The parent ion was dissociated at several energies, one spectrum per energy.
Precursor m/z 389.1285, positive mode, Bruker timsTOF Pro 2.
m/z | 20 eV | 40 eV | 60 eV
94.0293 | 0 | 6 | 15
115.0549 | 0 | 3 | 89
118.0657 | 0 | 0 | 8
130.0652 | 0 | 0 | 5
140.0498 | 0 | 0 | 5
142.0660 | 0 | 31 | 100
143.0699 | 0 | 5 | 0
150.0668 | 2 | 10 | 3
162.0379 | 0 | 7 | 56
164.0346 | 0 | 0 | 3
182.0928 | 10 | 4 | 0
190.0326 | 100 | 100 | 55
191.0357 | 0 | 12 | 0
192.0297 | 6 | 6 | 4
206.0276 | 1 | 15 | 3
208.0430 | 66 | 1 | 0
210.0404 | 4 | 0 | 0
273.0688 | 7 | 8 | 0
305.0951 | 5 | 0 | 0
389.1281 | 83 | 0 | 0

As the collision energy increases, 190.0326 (C10H8NOS+) gives way to 142.0660 (C10H8N+) as the dominant ion.
ADDUCT	[M+H]+
FORMULA	C18H20N4O4S
SMILES	COC1CC(c2nc(C)no2)N(S(=O)(=O)c2cccc3cc(C)cnc23)C1
